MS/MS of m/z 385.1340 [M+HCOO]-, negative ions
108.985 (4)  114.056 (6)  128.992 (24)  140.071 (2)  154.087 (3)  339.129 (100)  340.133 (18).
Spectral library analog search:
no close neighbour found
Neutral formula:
C17H22ClFN2O2
Can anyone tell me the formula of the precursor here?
C18H23ClFN2O4-
Major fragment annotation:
339.129 C17H21ClFN2O2-, 128.992 C6H3ClF-, 114.056 C5H8NO2-, 108.985 C6H2Cl-
Candidate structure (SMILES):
CCN1CCC(NC(=O)C2CCOC2)C1c1ccc(Cl)c(F)c1
What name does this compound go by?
N-[2-(4-chloro-3-fluorophenyl)-1-ethylpyrrolidin-3-yl]oxolane-3-carboxamide
Instrument:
Bruker timsTOF Pro 2
CE:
20/40/60 eV combined
Collision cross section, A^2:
191.5
